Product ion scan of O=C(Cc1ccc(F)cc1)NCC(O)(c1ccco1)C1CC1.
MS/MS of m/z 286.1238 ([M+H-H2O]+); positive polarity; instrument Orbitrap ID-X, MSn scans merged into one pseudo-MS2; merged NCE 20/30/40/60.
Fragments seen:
53.039 3 C4H5+
56.049 3 C3H6N+
57.013 3
68.049 3 C4H6N+
77.038 5 C6H5+
79.054 6 C6H7+
80.049 8 C5H6N+
83.029 6
94.065 5 C6H8N+
95.049 3 C6H7O+
105.070 16 C8H9+
106.065 6 C7H8N+
107.073 3 C7H9N+
109.045 31 C7H6F+
117.057 4 C8H7N+
122.096 10 C8H12N+
132.081 6 C9H10N+
133.065 6 C9H9O+
150.091 100 C9H12NO+
286.124 3 C17H17FNO2+
